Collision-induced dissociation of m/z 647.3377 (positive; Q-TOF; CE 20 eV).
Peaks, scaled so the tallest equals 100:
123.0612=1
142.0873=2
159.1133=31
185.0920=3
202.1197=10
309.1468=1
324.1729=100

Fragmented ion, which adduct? [2M+H]+. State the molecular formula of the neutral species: C16H22FN3O3. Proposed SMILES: COC(=O)N1CCCC(NC(=O)NC(C)c2ccc(F)cc2)C1. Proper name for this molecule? methyl 3-({[1-(4-fluorophenyl)ethyl]carbamoyl}amino)piperidine-1-carboxylate.
